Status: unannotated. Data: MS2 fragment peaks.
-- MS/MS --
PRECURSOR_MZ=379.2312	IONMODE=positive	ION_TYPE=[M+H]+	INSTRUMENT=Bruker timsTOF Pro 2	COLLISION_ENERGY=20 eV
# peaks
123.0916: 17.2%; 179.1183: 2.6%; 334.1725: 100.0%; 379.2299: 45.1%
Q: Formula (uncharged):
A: C20H28F2N4O
Q: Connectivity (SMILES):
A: Cc1nn(C)c(C)c1CC(C)C(=O)NCC(c1c(F)cccc1F)N(C)C
